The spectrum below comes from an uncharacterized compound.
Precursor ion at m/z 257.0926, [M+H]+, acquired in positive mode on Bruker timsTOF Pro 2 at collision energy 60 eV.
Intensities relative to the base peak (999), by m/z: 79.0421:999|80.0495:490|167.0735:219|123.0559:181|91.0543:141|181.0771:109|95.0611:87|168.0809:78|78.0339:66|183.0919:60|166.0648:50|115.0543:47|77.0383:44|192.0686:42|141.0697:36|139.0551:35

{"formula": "C14H12N2O3", "smiles": "O=C(NC(C(=O)O)c1ccccc1)c1ccncc1"}
